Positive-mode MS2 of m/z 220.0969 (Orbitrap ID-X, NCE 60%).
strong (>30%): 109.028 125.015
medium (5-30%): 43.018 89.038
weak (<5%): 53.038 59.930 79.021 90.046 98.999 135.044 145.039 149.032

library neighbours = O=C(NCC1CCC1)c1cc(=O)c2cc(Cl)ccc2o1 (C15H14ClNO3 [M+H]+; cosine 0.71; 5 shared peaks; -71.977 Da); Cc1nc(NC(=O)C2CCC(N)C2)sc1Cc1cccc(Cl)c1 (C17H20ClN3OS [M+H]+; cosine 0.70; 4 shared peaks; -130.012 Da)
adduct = [M+H-H2O]+
candidate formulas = C12H15NO4 (+0.3 ppm), C10H17F2NOS (+1.3 ppm), C7H16ClN5O2 (+3.9 ppm), C6H16N5O3P (+4.7 ppm); 5 CHNOPSFCl formulas within 5 ppm
formula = C12H15NO4
precursor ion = C12H14NO3+
smiles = Cc1occc1C(=O)NC1(C(=O)O)CCCC1
